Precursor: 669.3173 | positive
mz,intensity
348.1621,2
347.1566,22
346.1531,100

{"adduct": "[2M+Na]+", "formula": "C19H21N3O2", "rdbe": "11", "instrument": "Bruker timsTOF Pro 2", "collision_energy": "40 eV", "ccs": "252.9"}
